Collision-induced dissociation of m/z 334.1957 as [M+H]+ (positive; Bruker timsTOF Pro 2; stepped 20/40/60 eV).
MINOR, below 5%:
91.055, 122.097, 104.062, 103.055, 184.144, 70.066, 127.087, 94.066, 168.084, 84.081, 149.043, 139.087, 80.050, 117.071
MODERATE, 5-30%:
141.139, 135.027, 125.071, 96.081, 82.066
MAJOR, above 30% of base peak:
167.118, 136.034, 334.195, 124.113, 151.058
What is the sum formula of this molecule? C18H27N3OS
Top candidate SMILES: S(C)c1ccccc1C(C)NC(=O)NC1CCN(CC=C)CC1
